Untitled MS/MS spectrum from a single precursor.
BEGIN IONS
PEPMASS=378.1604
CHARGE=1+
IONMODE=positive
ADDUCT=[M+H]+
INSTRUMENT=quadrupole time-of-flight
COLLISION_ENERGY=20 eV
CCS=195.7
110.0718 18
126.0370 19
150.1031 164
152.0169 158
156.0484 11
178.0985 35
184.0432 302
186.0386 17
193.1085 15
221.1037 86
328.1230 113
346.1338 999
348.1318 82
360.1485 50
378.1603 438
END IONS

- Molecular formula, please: C17H23N5O3S
- What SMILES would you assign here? COC(C)c1nc(C)c(C(=O)NC2CCCN(c3ccn(C)n3)C2=O)s1
